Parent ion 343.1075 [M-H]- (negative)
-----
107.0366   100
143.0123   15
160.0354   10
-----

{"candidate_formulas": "C16H17ClN6O (-1.3 ppm), C8H19Cl2FN10 (-2.2 ppm), C12H18FN6O3P (-4.1 ppm), C12H25ClN2O5S (-7.2 ppm), C11H17FN8O2S (-9.1 ppm); 79 CHNOPSFCl formulas within 10 ppm", "formula": "C16H17ClN6O", "precursor_ion": "C16H16ClN6O-", "rdbe": "11", "smiles": "Clc1c(N)ncnc1NC1CC(=O)N(C2CC2)C1c1cccnc1", "instrument": "Bruker timsTOF Pro 2", "collision_energy": "60 eV", "ccs": "179.5"}
